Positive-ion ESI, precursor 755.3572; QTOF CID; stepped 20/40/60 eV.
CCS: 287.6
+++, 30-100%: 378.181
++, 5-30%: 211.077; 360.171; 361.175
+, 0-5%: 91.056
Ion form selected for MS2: [2M+H]+
Which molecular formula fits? C22H23N3O3
Compound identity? 3-(benzyloxy)-N-[5-(oxan-4-yl)-1H-pyrazol-3-yl]benzamide
SMILES: O=C(Nc1cc(C2CCOCC2)[nH]n1)c1cccc(OCc2ccccc2)c1
